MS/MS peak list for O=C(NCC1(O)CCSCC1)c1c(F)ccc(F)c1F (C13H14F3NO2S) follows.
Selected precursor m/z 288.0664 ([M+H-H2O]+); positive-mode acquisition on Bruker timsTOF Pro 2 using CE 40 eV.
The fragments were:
Small peaks: 106.066
Mid-size peaks: 77.039 79.056 81.015 85.011 131.011 141.015 176.032 215.065
Big peaks: 113.043 159.006
CCS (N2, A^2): 162.4
